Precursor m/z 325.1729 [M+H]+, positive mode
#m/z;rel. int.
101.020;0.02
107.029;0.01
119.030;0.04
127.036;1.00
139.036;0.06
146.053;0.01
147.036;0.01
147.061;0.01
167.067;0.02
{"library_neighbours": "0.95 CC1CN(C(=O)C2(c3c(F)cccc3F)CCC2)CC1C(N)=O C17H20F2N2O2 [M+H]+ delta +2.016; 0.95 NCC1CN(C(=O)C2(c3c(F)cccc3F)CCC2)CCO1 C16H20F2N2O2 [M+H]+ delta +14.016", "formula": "C17H22F2N2O2", "smiles": "O=C(N1CCN(CCO)CC1)C1(c2c(F)cccc2F)CCC1", "instrument": "Bruker timsTOF Pro 2", "collision_energy": "60 eV", "ccs": "174.0"}
